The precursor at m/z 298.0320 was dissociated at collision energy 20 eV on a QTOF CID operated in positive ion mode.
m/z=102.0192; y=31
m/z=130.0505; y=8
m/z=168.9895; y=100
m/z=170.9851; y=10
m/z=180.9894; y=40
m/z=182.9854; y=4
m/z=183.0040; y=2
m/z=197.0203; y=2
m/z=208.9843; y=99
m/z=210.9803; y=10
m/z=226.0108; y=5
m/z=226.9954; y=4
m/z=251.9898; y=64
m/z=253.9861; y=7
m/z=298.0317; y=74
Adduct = [M+H]+
Candidate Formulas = C11H11N3O3S2 (+1.8 ppm), C10H13ClFNO4S (+3.2 ppm), C16H5F2NO3 (+3.3 ppm), C14H2F3N5 (-5.1 ppm), C7H11ClF3NO6 (+6.8 ppm); 59 CHNOPSFCl formulas within 10 ppm
Formula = C11H11N3O3S2
Fragments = 251.9898 C9H6N3O2S2+, 208.9843 C8H5N2OS2+, 180.9894 C7H5N2S2+, 168.9895 C6H5N2S2+, 102.0192 C3H4NO3+
Smiles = CCOC(=O)NC(=O)CSc1ncnc2ccsc12
Name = ethyl N-(2-{thieno[3,2-d]pyrimidin-4-ylsulfanyl}acetyl)carbamate
